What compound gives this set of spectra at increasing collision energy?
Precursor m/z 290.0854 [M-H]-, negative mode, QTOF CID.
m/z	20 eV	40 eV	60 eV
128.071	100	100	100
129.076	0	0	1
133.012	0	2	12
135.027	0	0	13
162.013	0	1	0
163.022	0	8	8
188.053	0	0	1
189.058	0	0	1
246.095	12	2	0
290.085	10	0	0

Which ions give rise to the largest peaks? 246.095 C14H16NOS-; 135.027 C8H7S-; 133.012 C8H5S-; 128.071 C6H10NO2-
Which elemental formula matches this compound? C15H17NO3S
Molecular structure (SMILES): O=C(O)C1CCCCN1C(=O)C1CSc2ccccc21
